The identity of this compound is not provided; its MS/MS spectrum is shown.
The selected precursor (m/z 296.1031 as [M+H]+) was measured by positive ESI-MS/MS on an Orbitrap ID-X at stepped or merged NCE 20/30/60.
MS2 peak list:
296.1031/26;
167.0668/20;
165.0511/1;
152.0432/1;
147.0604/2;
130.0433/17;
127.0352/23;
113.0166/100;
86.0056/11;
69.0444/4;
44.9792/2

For [M+H]+ the neutral molecule weighs 296.1031 - 1.0073 = 295.0958.
Within 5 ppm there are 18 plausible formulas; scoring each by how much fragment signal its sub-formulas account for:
C14H15F2N3S +1.2 ppm, 100%
C9H13N9OS -1.9 ppm, 99%
C8H17N5O5S +2.7 ppm, 99%
C11H16F3N3OS -2.7 ppm, 98%
Equally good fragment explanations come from C14H15F2N3S and C9H13N9OS. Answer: C14H15F2N3S, with +1.2 ppm error and RDBE 8.
Annotated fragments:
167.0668 C10H9F2+, loss of C4H7N3S
130.0433 C4H8N3S+, loss of C10H8F2
127.0352 C7H5F2+, loss of C7H11N3S
113.0166 C4H5N2S+, loss of C10H11F2N
Possible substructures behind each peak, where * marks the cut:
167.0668 *C1CCc2c(F)cc(F)cc2C1
130.0433 *n1c(CN)c[nH]c1=S
113.0166 *Cc1c[nH]c(=S)n1*
Pretty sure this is Nepicastat, C14H15F2N3S, SMILES c1c(F)cc(F)c2c1CC(n1c(CN)c[nH]c1=S)CC2.
